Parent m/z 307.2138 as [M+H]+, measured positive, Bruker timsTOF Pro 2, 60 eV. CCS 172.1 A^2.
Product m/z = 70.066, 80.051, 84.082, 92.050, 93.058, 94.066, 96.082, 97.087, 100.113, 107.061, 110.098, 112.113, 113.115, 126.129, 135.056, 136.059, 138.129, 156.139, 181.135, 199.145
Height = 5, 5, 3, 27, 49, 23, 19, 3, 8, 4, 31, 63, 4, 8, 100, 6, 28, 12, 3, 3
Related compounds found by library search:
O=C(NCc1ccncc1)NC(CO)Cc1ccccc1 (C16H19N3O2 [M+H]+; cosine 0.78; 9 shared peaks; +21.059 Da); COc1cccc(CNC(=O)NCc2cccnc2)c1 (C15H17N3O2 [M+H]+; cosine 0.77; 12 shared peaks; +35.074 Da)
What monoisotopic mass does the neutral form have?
306.2056
Neutral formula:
C16H26N4O2
Which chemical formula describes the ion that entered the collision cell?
C16H27N4O2+
Assigned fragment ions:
138.129 C9H16N+, 135.056 C7H7N2O+, 112.113 C7H14N+, 110.098 C7H12N+, 96.082 C6H10N+, 94.066 C6H8N+, 93.058 C6H7N+, 92.050 C6H6N+
Connectivity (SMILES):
c1cc(CNC(=O)NCC(O)CN2CCC(C)CC2)ccn1
